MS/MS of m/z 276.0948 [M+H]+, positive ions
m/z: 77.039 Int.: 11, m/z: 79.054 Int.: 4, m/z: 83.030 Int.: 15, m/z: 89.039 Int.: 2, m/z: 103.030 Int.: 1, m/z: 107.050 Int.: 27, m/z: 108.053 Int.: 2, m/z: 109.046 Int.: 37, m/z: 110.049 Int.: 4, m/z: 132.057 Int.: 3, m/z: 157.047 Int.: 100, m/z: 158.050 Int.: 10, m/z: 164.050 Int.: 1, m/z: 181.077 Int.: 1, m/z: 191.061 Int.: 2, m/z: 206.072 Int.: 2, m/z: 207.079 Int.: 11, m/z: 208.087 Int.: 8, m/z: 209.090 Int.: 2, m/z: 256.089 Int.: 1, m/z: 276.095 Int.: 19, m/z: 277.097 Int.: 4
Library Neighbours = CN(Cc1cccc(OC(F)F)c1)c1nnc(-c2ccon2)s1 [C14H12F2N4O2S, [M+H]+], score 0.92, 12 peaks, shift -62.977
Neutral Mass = 275.0870
Candidate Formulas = C14H11F2N3O (+1.8 ppm), C7H18ClN3O6 (-3.2 ppm), C11H18ClN3OS (+5.9 ppm), C8H13F4N3O3 (-6.5 ppm), C10H20Cl2FNO2 (+7.3 ppm); 28 CHNOPSFCl formulas within 10 ppm
Formula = C14H11F2N3O
Smiles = N#Cc1ccnc(NCc2cccc(OC(F)F)c2)c1
Instrument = Bruker timsTOF Pro 2
Collision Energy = stepped 20/40/60 eV
Ccs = 160.2
